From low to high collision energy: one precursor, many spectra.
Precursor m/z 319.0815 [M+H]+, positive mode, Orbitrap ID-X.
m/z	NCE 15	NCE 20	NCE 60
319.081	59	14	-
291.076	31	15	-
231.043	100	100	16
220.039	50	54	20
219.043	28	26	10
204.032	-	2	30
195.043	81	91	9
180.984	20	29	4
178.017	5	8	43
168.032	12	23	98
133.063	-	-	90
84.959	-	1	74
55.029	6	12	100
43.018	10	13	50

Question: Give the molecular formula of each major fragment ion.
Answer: 231.043 C11H8ClN4+; 220.039 C9H7ClN5+; 219.043 C10H8ClN4+; 195.043 C8H8ClN4+; 178.017 C8H5ClN3+; 43.018 C2H3O+
Question: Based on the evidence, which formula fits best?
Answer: C12H11ClN8O
Question: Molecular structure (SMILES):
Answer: c1(-n2cncn2)ccc(Cl)cc1NC(=O)CCn1cnnn1
